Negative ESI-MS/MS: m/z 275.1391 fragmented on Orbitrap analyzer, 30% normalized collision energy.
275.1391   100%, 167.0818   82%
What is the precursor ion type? [M-H]-
Candidate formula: C15H20N2O3
Structure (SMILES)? CNC(=O)C1CCCCN1C(=O)c1ccc(C)c(O)c1
Name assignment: 1-(3-hydroxy-4-methylbenzoyl)-N-methylpiperidine-2-carboxamide
